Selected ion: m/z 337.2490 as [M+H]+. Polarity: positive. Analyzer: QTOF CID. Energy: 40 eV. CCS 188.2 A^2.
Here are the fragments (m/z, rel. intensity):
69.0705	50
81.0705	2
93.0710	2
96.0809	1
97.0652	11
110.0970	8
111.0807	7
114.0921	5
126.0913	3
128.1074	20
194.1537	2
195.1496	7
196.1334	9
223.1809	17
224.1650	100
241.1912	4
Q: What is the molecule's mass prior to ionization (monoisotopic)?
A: 336.2413
Q: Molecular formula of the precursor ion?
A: C19H33N2O3+
Q: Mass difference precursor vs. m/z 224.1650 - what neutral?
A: C6H11NO
Q: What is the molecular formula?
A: C19H32N2O3
Q: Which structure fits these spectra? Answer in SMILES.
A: O1CCC(CNC(=O)C2(C)CCC2)(CNC(=O)C2(C)CCC2)CC1
